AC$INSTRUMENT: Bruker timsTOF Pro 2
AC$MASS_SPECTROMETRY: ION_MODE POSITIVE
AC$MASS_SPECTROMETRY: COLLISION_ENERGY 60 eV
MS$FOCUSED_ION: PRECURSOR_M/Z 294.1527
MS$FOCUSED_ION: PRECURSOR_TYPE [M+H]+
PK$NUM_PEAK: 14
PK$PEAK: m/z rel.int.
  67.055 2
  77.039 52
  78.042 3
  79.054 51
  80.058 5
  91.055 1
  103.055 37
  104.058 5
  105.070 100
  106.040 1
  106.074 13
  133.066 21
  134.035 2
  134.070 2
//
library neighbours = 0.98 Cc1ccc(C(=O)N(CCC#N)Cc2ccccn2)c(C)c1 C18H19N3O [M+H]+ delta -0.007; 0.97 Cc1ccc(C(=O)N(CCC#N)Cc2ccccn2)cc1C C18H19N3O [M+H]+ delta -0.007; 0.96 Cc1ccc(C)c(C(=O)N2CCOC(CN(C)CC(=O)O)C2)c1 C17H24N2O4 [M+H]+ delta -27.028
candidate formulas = C9H23N7S2 (-0.7 ppm), C16H23NO2S (+1.6 ppm), C8H19F4N5O2 (-7.0 ppm); 16 CHNOPSFCl formulas within 10 ppm
formula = C16H23NO2S
precursor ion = C16H24NO2S+
fragments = 133.066 C9H9O+, 105.070 C8H9+, 103.055 C8H7+, 79.054 C6H7+, 77.039 C6H5+
groups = amide; thioether; benzene ring
smiles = CSC1(CNC(=O)c2ccc(C)cc2C)CCOCC1
